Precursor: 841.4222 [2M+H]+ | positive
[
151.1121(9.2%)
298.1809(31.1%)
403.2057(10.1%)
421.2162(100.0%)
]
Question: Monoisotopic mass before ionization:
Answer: 420.2083
Question: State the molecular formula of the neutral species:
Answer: C22H32N2O4S
Question: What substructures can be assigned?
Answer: amide, alcohol, sulfonamide, benzene ring
Question: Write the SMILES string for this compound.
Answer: CC(C)NS(=O)(=O)Cc1ccccc1CNC(=O)C12CC3CC(CC(O)(C3)C1)C2
Question: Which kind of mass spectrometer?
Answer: Bruker timsTOF Pro 2
Question: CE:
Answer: 20/40/60 eV combined
Question: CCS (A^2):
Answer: 289.5
